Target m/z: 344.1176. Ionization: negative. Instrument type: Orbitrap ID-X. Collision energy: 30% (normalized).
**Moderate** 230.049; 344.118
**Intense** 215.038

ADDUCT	[M-H]-
FORMULA	C15H23NO6S
FRAGMENTS	230.049 C9H12NO4S-, 215.038 C9H11O4S-
SMILES	COc1cc(C)c(S(=O)(=O)NC(C(=O)O)C(C)(C)C)cc1OC
